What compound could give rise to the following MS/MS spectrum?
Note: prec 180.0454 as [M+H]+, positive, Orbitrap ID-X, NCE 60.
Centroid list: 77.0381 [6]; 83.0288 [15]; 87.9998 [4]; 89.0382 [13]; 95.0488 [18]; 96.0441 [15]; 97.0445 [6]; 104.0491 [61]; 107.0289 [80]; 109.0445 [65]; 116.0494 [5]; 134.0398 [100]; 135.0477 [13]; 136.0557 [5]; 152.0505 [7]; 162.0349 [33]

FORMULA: C9H6FNO2
SMILES: O=C(O)c1c[nH]c2cccc(F)c12
NAME: 4-FLUORO-1H-INDOLE-3-CARBOXYLIC ACID
